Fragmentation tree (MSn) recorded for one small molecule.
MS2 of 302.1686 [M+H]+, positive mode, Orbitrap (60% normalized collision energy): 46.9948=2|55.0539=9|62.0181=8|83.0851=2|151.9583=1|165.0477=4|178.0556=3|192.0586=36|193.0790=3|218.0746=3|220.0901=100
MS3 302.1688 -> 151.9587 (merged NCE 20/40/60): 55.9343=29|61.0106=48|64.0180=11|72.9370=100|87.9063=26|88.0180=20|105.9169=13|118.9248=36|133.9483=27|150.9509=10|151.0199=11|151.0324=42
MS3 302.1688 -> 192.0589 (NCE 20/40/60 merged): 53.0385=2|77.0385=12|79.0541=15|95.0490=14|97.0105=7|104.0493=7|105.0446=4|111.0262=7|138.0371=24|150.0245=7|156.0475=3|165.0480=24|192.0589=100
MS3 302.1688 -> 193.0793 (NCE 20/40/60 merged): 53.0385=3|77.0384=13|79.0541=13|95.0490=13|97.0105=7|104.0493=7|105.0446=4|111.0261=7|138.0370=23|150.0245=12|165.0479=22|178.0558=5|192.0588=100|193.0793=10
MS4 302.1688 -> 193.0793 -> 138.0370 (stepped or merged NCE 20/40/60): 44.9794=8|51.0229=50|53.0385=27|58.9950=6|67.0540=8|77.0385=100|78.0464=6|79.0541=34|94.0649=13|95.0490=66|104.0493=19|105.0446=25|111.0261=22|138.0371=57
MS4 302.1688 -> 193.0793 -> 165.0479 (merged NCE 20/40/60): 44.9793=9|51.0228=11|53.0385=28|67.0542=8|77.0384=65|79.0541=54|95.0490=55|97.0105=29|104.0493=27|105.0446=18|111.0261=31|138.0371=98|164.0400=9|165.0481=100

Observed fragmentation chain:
C17H24N3S+ -(C8H14)-> C9H10N3S+
FORMULA: C17H23N3S
SMILES: CN(c1ncnc2sc3c(c12)CCCC3)C1CCCCC1
NAME: GNF-Pf-4654
